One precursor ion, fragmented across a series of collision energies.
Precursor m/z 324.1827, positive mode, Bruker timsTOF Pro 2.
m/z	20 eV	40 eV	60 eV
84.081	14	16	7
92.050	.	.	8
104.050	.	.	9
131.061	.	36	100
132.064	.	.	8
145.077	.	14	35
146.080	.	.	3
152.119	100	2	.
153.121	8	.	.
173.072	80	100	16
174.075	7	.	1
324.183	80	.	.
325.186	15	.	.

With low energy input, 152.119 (C8H14N3+) is the prominent product ion; with high energy input, 131.061 (C8H7N2+) is.
What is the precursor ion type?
[M+H]+
Suggest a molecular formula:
C18H21N5O
Tentative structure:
O=C(CCc1nc2ccccc2[nH]1)N1CCCC(n2cccn2)C1
